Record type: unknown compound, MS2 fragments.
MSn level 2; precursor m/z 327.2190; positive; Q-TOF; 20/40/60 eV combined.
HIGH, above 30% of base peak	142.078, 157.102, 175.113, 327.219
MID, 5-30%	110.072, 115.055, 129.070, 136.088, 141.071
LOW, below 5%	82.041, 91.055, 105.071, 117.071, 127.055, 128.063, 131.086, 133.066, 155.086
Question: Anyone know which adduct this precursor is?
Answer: [M+H]+
Question: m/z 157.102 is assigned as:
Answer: C12H13+
Question: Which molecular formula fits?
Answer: C19H26N4O
Question: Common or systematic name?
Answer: 2-(2-methylbutan-2-yl)-N-(1-{5H,6H,7H-pyrrolo[2,1-c][1,2,4]triazol-3-yl}ethyl)benzamide
Question: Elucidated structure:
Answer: CCC(C)(C)c1ccccc1C(=O)NC(C)c1nnc2n1CCC2
